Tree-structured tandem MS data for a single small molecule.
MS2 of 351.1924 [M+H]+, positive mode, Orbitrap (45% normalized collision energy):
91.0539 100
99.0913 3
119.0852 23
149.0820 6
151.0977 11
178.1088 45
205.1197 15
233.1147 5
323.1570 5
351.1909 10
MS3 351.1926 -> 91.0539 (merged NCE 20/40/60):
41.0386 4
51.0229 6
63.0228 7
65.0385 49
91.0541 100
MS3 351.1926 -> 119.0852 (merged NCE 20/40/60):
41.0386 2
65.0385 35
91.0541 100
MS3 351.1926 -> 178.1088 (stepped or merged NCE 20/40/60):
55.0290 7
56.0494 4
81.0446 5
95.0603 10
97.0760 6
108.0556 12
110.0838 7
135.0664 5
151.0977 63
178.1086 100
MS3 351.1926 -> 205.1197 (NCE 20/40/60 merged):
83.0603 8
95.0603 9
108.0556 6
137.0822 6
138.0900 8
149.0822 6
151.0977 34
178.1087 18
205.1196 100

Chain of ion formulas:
C19H23N6O+ -(C12H16N6O)-> C7H7+
C19H23N6O+ -(C10H12N6O)-> C9H11+
C19H23N6O+ -(C10H10O)-> C9H13N6+
Formula: C19H22N6O
Smiles: c1ccccc1C(CC)C(=O)Nc1cnn(-c2ncc(N(C)C)cn2)c1
